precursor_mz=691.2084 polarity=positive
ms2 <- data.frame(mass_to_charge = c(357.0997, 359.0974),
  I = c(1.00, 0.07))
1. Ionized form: [2M+Na]+
2. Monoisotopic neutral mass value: 334.1100
3. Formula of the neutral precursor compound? C15H18N4O3S
4. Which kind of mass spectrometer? Bruker timsTOF Pro 2
5. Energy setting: 20 eV
6. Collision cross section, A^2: 258.1
